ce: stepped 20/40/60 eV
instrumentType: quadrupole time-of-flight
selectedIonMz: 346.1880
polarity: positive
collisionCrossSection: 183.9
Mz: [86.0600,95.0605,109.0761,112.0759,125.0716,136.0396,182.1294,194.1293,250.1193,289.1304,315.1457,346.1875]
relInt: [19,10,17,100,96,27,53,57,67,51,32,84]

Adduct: [M+H]+
Formula: C17H23N5O3
Groups: amide, tertiary amine, morpholine, pyrazole
Smiles: C(NC(=O)c1conc1C1CC1)C1OCCN(C)C1c1ccnn1C
